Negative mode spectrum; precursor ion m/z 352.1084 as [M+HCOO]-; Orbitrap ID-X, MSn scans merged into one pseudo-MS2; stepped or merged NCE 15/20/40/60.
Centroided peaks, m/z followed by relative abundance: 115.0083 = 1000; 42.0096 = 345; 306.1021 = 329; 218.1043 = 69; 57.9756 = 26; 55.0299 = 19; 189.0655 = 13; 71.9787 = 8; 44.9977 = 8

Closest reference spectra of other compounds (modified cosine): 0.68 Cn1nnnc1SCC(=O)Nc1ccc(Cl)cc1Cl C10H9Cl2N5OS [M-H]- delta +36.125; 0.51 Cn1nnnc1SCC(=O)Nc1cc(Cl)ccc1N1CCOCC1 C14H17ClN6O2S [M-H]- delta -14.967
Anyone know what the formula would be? C13H17N5O2S
Propose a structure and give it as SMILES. CCOc1ccc(NC(=O)C(C)Sc2nnnn2C)cc1
Name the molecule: N-(4-ethoxyphenyl)-2-[(1-methyl-1H-tetrazol-5-yl)thio]propanamide
